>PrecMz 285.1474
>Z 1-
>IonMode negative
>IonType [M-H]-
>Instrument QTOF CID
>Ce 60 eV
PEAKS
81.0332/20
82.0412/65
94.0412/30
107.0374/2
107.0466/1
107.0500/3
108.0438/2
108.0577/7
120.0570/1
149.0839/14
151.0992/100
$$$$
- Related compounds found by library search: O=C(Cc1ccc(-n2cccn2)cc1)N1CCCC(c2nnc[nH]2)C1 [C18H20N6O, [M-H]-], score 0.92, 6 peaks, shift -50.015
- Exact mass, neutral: 286.1542
- Candidate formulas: C14H18N6O (+1.6 ppm), C11H19FN6O2 (-2.4 ppm), C19H20F2 (+4.8 ppm); 19 CHNOPSFCl formulas within 10 ppm
- Composition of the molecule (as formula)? C14H18N6O
- Label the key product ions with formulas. 151.0992 C7H11N4-, 149.0839 C7H9N4-, 108.0577 C5H6N3-, 94.0412 C4H4N3-, 82.0412 C3H4N3-, 81.0332 C5H5O-
- Putative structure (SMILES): O=C(c1c[nH]nc1C1CC1)N1CCCC(c2nnc[nH]2)C1
